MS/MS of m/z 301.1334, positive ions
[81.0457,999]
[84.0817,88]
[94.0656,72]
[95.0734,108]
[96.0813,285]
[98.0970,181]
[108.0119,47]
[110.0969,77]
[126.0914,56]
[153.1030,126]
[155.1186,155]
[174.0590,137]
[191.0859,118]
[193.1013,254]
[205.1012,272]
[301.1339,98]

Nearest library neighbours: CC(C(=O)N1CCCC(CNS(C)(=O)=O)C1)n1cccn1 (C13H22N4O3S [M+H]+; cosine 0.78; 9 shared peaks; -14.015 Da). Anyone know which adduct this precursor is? [M+H]+. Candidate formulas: C12H20N4O3S (+1.7 ppm), C14H21ClF4 (-2.2 ppm), C18H21O2P (-6.0 ppm); 37 CHNOPSFCl formulas within 10 ppm. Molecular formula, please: C12H20N4O3S. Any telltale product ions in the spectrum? 84.0817 = tetrahydropyridinium (piperidine type). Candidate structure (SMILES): CS(=O)(=O)NCC1CCCN(C(=O)Cn2cccn2)C1. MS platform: Bruker timsTOF Pro 2. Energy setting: 40 eV. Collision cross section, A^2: 161.4.
